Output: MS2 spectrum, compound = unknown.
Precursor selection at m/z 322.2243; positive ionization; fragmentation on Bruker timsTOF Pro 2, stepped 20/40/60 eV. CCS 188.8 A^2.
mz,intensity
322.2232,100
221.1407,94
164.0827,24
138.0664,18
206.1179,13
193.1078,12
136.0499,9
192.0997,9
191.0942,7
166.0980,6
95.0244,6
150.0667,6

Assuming [M+NH4]+, subtracting the adduct gives 322.2243 - 18.0338 = 304.1905 Da for the neutral.
12 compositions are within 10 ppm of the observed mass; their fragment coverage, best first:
C16H24N4O2 +1.8 ppm, 100%
C14H23F3N4 +9.8 ppm, 87%
C11H25ClN8 +4.6 ppm, 86%
C9H24N10S -0.5 ppm, 74%
The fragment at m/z 191.0942 argues against C14H23F3N4, since only C16H24N4O2 gives a fit, namely C9H11N4O+.
The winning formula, C16H24N4O2, shows a +1.8 ppm deviation and RDBE 7.
Top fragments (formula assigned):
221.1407 C11H17N4O+, loss of C5H11NO
193.1078 C9H13N4O+, loss of C7H15NO
191.0942 C9H11N4O+, loss of C7H17NO
166.0980 C8H12N3O+, loss of C8H16N2O
164.0827 C8H10N3O+, loss of C8H18N2O
150.0667 C7H8N3O+, loss of C9H20N2O
95.0244 C4H3N2O+, loss of C12H25N3O
Answer: C16H24N4O2, Cc1c(C2OCCC2NC(=O)NC2C=CCCC2)cnn1C
